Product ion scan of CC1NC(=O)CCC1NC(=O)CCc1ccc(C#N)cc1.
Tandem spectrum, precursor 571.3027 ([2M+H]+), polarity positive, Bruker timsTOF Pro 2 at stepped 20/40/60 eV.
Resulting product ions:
(70.0652 2) [C4H8N+] (111.0918 3) [C6H11N2+] (112.0762 33) [C6H10NO+] (113.0601 2) (129.1024 16) [C6H13N2O+] (130.0651 4) [C9H8N+] (269.1287 12) [C16H17N2O2+] (286.1554 100) [C16H20N3O2+]
CCS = 226.0
